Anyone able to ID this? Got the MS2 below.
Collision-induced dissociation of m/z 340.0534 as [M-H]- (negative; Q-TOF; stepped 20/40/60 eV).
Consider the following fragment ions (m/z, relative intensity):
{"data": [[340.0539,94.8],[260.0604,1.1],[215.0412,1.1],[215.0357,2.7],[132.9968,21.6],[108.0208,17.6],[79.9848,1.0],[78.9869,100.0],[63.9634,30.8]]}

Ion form [M-H]-; neutral M computed as 340.0534 + 1.0073 = 341.0607.
Taking C14H16ClN3O3S from the 106 candidates at 10 ppm (+1.7 ppm error, RDBE 8).
Taking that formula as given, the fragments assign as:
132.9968 C4H5O3S-, loss of C10H10ClN3
108.0208 C4H2N3O-, loss of C10H13ClO2S
78.9869 CH3O2S-, loss of C13H12ClN3O
63.9634 O2S-, loss of C14H15ClN3O
Structure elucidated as CS(=O)(=O)CCC(=O)Nc1cnn(Cc2ccc(Cl)cc2)c1; its formula is C14H16ClN3O3S.
